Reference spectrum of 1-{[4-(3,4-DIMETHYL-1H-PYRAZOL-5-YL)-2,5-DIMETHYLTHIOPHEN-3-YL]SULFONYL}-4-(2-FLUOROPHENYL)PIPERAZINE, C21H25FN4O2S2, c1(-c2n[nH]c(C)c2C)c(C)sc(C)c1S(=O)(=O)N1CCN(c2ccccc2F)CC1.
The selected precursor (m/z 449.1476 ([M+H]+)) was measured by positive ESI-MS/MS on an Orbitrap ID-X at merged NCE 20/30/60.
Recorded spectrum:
138.071 58 <C8H9FN+> | 179.098 7 <C10H12FN2+> | 180.106 15 | 181.113 10 <C10H14FN2+> | 205.079 10 <C11H13N2S+>
221.020 7 <C10H9N2S2+> | 269.041 100 <C11H13N2O2S2+> | 449.147 52 <C21H26FN4O2S2+>
